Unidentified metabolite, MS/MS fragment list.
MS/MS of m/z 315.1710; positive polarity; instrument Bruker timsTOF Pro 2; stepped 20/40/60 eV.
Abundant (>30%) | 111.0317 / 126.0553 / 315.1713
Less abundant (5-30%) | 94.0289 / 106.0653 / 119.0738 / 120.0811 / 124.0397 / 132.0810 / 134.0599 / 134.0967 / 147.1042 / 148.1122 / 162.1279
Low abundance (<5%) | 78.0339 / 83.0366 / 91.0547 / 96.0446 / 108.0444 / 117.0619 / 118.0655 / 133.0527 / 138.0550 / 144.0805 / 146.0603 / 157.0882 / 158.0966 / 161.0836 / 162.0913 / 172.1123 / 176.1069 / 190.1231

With [M+H]+ as the ion type, we get M = 315.1710 - 1.0073 = 314.1637.
Entry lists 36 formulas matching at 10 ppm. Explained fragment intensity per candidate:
C15H23FN2O4 -1.5 ppm, 94%
C18H22N2O3 +2.2 ppm, 99%
C12H23N6O2P +5.5 ppm, 99%
C11H19FN8O2 +7.1 ppm, 99%
Coverage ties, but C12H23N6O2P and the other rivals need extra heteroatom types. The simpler C18H22N2O3 is right (+2.2 ppm; RDBE 9).
Fragments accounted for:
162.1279 C11H16N+, loss of C7H7NO3
148.1122 C10H14N+, loss of C8H9NO3
132.0810 C9H10N+, loss of C9H13NO3
126.0553 C6H8NO2+, loss of C12H15NO
124.0397 C6H6NO2+, loss of C12H17NO
111.0317 C5H5NO2+, loss of C13H18NO
94.0289 C5H4NO+, loss of C13H19NO2
Matched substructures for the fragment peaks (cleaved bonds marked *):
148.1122 *Nc1c(CC)cccc1CC
126.0553 *Oc1cccnc1OC
124.0397 *Oc1cccnc1OC
111.0317 *Oc1cccnc1O*
Hence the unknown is CCc1cccc(CC)c1NC(=O)COc1cccnc1OC, corresponding to C18H22N2O3.
